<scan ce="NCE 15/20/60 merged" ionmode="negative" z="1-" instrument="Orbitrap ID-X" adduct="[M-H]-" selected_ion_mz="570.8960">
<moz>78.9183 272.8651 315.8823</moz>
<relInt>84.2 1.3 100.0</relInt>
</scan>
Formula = C16H8Br2F6N6O
Fragments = 78.9183 Br-
Smiles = O=C(Nc1cc(C(F)(F)F)cc(C(F)(F)F)c1)Nc1c(Br)cc(Br)cc1-c1nn[nH]n1
